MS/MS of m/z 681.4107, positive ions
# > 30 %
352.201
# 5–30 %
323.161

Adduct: [2M+Na]+. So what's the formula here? C19H27N3O2. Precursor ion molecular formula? C38H54N6NaO4+. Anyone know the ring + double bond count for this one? 8. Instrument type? Bruker timsTOF Pro 2. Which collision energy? 40 eV. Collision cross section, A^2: 253.5.
